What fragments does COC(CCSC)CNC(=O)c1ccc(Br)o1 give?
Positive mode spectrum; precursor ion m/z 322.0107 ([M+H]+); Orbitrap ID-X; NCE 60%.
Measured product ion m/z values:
# low [below 5%]
70.0648 [C4H8N+],101.0416 [C5H9S+],116.9331 [C3H2Br+],134.0597 [C8H8NO+]
# mid [5-30%]
55.0540 [C4H7+],61.0103 [C2H5S+]
# high [above 30% of base peak]
172.9232 [C5H2BrO2+]
